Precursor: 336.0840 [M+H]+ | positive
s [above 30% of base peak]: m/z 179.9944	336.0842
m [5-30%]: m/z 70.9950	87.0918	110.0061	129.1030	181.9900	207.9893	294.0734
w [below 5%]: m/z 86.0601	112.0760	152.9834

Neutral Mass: 335.0762
Formula: C15H17N3O2S2
Precursor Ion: C15H18N3O2S2+
Fragments: 207.9893 C9H6NOS2+; 179.9944 C8H6NS2+; 87.0918 C4H11N2+
Name: 1-(4-acetylpiperazin-1-yl)-2-[2-(thiophen-3-yl)-1,3-thiazol-4-yl]ethan-1-one
Smiles: CC(=O)N1CCN(C(=O)Cc2csc(-c3ccsc3)n2)CC1
Instrument: Bruker timsTOF Pro 2
Collision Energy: stepped 20/40/60 eV
Ccs: 168.1
